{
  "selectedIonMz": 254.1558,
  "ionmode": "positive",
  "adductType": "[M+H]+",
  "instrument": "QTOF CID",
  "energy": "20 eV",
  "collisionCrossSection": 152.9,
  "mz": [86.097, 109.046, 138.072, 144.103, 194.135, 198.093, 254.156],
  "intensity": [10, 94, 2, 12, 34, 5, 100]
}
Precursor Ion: C14H21FNO2+
Fragments: 198.093 C10H13FNO2+; 194.135 C12H17FN+; 144.103 C7H14NO2+; 109.046 C7H6F+; 86.097 C5H12N+
Formula: C14H20FNO2
Rdbe: 5
Groups: carboxylic acid; tertiary amine; benzene ring; aryl fluoride
Smiles: CC(C)CN(CCC(=O)O)Cc1ccccc1F
Name: 3-{[(2-fluorophenyl)methyl](2-methylpropyl)amino}propanoic acid
